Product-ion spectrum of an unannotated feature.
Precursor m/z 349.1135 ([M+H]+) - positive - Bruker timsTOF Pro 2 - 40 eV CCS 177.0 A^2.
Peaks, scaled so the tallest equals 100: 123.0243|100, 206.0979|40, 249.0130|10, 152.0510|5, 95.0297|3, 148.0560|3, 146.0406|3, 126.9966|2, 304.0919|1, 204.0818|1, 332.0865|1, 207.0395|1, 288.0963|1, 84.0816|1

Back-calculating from [M+H]+, 349.1135 - 1.0073 yields a neutral mass of 348.1062 Da.
Accurate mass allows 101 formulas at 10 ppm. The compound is C16H17FN4O2S (+1.7 ppm, 10 rings plus double bonds).
Going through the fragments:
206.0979 C12H13FNO+, loss of C4H5N3OS
152.0510 C8H7FNO+, loss of C8H11N3OS
123.0243 C7H4FO+, loss of C9H14N4OS
95.0297 C6H4F+, loss of C10H14N4O2S
These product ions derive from NC(=O)c1csc(NC2CCN(C(=O)c3ccccc3F)CC2)n1, molecular formula C16H17FN4O2S.
